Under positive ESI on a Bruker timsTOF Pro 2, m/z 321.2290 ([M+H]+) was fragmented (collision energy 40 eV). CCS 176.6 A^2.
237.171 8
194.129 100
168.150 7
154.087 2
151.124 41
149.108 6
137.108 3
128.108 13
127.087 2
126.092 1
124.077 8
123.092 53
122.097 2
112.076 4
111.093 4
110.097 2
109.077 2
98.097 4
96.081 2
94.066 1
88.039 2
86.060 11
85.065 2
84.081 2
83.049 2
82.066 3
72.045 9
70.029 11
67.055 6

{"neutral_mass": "320.2212", "formula": "C17H28N4O2", "fragments": "194.129 C10H16N3O+; 151.124 C9H15N2+; 128.108 C7H14NO+; 124.077 C7H10NO+; 123.092 C7H11N2+; 86.060 C4H8NO+; 72.045 C3H6NO+; 70.029 C3H4NO+", "smiles": "Cc1nn(C)c(C)c1CCCNC(=O)N1CCOCC1C1CC1"}
